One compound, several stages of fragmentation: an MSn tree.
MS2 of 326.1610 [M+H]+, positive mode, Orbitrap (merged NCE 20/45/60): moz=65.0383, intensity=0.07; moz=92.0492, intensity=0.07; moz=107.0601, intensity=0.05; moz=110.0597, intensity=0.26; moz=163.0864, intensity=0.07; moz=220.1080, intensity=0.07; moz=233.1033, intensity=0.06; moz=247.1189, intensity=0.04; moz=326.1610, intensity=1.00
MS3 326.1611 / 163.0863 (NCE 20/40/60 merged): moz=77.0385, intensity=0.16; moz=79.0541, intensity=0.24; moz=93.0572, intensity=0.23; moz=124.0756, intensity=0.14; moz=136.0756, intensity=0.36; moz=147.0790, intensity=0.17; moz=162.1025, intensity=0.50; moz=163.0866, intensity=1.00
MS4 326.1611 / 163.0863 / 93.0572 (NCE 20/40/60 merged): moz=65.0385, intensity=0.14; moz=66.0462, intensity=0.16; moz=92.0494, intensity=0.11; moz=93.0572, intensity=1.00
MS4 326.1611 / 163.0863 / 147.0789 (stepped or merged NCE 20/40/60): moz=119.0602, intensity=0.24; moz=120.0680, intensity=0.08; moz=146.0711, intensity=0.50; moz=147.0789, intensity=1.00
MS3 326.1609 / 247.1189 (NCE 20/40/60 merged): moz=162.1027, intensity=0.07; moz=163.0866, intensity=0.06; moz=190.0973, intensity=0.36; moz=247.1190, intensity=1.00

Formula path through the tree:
C17H20N5O2+, minus C5H5N gives C12H15N4O2+
Formula	C17H19N5O2
Smiles	CCc1cnc2c(c1NCc1ccccn1)c(=O)n(C)c(=O)n2C
